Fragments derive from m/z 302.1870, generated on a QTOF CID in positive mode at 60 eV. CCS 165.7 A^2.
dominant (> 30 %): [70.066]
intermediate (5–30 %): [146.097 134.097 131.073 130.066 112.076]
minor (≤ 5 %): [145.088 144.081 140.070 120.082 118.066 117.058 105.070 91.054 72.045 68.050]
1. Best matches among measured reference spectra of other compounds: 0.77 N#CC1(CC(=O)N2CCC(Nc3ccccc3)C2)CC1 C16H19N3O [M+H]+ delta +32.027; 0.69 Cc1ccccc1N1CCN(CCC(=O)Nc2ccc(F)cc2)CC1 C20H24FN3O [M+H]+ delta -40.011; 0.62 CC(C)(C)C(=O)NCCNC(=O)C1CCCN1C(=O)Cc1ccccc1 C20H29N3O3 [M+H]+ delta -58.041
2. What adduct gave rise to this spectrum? [M+H]+
3. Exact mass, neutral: 301.1790
4. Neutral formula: C17H23N3O2
5. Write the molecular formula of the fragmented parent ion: C17H24N3O2+
6. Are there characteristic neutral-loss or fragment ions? 91.054 = benzyl/tropylium; 70.066 = pyrrolinium (proline/pyrrolidine immonium)
7. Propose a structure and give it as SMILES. CC(=O)N1CCCC1C(=O)N1CCN(C)c2ccccc2C1
